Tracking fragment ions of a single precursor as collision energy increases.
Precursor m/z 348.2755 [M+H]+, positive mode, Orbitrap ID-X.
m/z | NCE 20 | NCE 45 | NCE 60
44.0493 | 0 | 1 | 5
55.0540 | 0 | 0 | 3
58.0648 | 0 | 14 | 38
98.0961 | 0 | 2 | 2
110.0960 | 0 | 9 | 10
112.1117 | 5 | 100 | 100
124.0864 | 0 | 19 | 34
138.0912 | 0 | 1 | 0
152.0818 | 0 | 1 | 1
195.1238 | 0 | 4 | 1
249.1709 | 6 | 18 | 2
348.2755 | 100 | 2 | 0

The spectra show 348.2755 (C19H34N5O+) as the strongest signal at low energy, with 112.1117 (C7H14N+) taking its place at high energy.
1. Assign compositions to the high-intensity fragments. 249.1709 C13H21N4O+, 124.0864 C6H10N3+, 112.1117 C7H14N+, 110.0960 C7H12N+, 58.0648 C3H8N+
2. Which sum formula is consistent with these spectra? C19H33N5O
3. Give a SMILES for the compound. Cc1cc(NC(=O)CN2CCCC(CN3CCCCCC3)C2)n(C)n1
